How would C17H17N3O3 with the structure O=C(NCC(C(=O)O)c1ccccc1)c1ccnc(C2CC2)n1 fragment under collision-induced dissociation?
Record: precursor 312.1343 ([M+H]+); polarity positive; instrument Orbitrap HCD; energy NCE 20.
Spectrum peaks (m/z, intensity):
Strong [above 30% of base peak] at m/z 103.0541 [C8H7+]	266.1288 [C16H16N3O+]	312.1344 [C17H18N3O3+]	131.0491 [C9H7O+]	176.0820 [C9H10N3O+].
Medium [5-30%] at m/z 294.1241 [C17H16N3O2+]	248.1183 [C16H14N3+].
Weak [below 5%] at m/z 164.0819 [C8H10N3O+].
